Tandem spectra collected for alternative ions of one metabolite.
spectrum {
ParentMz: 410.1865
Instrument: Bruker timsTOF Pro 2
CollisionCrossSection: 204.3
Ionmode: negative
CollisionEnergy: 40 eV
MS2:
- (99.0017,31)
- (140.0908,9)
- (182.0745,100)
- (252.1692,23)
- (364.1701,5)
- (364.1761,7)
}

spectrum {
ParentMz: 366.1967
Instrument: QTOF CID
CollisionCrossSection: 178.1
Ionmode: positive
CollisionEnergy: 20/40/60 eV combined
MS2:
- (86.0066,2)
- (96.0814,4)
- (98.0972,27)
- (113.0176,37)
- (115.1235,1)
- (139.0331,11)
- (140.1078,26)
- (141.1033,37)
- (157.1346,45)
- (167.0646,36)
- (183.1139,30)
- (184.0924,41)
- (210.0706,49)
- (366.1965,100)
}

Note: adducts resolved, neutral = 365.1883 from 410.1865 as [M+HCOO]-, 365.1894 from 366.1967 as [M+H]+.
Empirical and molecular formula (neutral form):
C17H27N5O2S
Assign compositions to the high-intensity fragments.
from the [M+HCOO]- precursor, 182.0745 C8H12N3S-; 99.0017 C3H3N2S-
Structural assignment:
CC(=O)N1CCCC(CNC(=O)NC2CCN(c3nccs3)CC2)C1
